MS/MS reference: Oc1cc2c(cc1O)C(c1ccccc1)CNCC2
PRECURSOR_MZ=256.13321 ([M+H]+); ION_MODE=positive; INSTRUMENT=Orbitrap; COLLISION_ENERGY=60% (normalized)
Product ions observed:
productMz = 65.03831 | ab = 3 | label = C5H5+
productMz = 91.05387 | ab = 100 | label = C7H7+
productMz = 103.05389 | ab = 4 | label = C8H7+
productMz = 105.06956 | ab = 5 | label = C8H9+
productMz = 115.05393 | ab = 7 | label = C9H7+
productMz = 119.04885 | ab = 17 | label = C8H7O+
productMz = 120.08046 | ab = 14 | label = C8H10N+
productMz = 123.04379 | ab = 4 | label = C7H7O2+
productMz = 129.06963 | ab = 3 | label = C10H9+
productMz = 137.05951 | ab = 19 | label = C8H9O2+
productMz = 143.04892 | ab = 3 | label = C10H7O+
productMz = 178.07776 | ab = 7 | label = C14H10+
